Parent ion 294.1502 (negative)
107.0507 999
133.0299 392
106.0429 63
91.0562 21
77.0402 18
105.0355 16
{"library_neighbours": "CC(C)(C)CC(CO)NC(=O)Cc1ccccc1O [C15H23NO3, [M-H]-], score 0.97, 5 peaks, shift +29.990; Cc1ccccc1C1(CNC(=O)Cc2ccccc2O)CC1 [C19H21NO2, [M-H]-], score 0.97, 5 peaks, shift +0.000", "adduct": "[M-H]-", "formula": "C19H21NO2", "precursor_ion": "C19H20NO2-", "fragments": "133.0299 C8H5O2-, 107.0507 C7H7O-, 106.0429 C7H6O-", "groups": "amide, phenol, benzene ring", "smiles": "O=C(Cc1ccccc1O)NC(Cc1ccccc1)C1CC1", "instrument": "Bruker timsTOF Pro 2", "collision_energy": "40 eV", "ccs": "170.6"}
